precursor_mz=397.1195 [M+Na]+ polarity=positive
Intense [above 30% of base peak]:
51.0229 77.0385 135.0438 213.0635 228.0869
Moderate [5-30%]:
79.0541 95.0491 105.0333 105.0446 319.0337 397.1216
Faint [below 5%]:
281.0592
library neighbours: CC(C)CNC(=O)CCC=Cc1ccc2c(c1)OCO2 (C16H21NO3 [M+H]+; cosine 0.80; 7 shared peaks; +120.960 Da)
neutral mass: 374.1300
candidate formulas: C19H22N2O4S (+0.7 ppm), C11H21ClF6N4O (-1.4 ppm), C12H19FN8O3S (+4.8 ppm); 58 CHNOPSFCl formulas within 5 ppm
formula: C19H22N2O4S
precursor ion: C19H22N2NaO4S+
smiles: O=S(=O)(CCc1ccccc1)Nc1ccc(OC)c(N2CCCC2=O)c1
instrument: Orbitrap ID-X, MSn scans merged into one pseudo-MS2
collision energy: merged NCE 20/40/45/60
